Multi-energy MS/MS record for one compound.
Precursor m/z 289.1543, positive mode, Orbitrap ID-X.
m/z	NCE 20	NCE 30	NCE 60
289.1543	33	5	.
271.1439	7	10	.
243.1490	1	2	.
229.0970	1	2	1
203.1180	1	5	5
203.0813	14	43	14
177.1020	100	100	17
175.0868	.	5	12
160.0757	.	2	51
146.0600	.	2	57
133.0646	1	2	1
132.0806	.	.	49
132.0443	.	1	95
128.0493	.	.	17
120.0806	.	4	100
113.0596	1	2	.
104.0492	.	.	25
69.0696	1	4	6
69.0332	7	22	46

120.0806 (C8H10N+) becomes the base peak at high energy, while 177.1020 (C10H13N2O+) holds that role at low energy.
adduct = [M+H]+
fragments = 203.0813 C11H11N2O2+, 177.1020 C10H13N2O+, 175.0868 C10H11N2O+, 160.0757 C10H10NO+, 146.0600 C9H8NO+, 132.0806 C9H10N+, 132.0443 C8H6NO+, 128.0493 C9H6N+
formula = C16H20N2O3
smiles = C1CC(C(=O)Nc2ccc3c(c2)C(=O)N(C)CC3)C(C)O1
